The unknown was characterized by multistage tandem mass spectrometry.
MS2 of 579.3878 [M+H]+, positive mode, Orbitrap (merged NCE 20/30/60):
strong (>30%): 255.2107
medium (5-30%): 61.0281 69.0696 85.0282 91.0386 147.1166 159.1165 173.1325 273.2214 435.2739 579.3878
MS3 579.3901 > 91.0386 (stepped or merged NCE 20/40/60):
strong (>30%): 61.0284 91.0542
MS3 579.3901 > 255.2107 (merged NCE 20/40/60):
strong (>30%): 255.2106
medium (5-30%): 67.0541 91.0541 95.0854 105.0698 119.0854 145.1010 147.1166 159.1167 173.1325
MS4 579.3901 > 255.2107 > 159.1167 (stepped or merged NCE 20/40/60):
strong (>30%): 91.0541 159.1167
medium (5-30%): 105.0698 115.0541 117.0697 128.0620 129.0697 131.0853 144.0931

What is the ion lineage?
C33H55O8+ -(C30H48O5)-> C3H7O3+
C33H55O8+ -(C14H28O8)-> C19H27+ -(C7H12)-> C12H15+
Best-fit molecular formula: C33H54O8
What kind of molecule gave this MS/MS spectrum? Lipids and lipid-like molecules > Steroids and steroid derivatives
Compound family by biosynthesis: Terpenoids > Steroids
Which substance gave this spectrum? TIMOSAPONIN A1
Output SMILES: CC1CCC2(OC1)OC1CC3C4CCC5CC(OC6OC(CO)C(O)C(O)C6O)CCC5(C)C4CCC3(C)C1C2C
In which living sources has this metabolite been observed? Anemarrhena asphodeloides, Solanum melongena, Solanum lyratum
